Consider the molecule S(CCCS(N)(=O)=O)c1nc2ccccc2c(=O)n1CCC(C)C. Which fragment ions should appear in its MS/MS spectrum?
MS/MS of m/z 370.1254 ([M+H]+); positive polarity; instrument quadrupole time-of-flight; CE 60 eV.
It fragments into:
79.980 | 22 = H2NO2S+
120.045 | 5
122.028 | 24 = C3H8NO2S+
132.045 | 10
134.006 | 14
145.041 | 9 = C8H5N2O+
162.002 | 100 = C8H4NOS+
163.997 | 4
179.028 | 23 = C8H7N2OS+
203.028 | 8 = C10H7N2OS+
219.058 | 3 = C11H11N2OS+
